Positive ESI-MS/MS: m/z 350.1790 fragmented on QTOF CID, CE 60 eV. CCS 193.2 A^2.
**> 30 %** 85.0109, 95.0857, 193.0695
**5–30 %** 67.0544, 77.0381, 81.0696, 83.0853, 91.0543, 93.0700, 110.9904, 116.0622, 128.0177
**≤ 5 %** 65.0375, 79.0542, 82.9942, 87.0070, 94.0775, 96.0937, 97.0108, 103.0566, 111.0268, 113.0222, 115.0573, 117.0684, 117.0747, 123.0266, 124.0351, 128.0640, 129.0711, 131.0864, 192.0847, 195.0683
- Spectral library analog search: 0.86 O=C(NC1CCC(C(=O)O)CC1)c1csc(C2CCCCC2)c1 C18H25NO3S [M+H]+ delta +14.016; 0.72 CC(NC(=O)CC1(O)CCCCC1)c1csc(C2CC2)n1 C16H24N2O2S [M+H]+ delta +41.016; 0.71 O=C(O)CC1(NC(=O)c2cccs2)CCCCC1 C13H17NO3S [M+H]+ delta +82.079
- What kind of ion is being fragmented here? [M+H]+
- Monoisotopic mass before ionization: 349.1712
- Possible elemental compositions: C9H23ClF3N9 (+0.1 ppm), C19H27NO3S (+1.6 ppm), C15H26F2N3O2P (-3.9 ppm), C16H29Cl2N3O (+8.5 ppm); 39 CHNOPSFCl formulas within 10 ppm
- What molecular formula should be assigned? C19H27NO3S
- What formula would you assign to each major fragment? 193.0695 C11H13OS+, 128.0177 C5H6NOS+, 95.0857 C7H11+, 85.0109 C4H5S+, 67.0544 C5H7+
- Annotation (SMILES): O=C(NC1CCCC(C(=O)O)CC1)c1csc(C2CCCCC2)c1
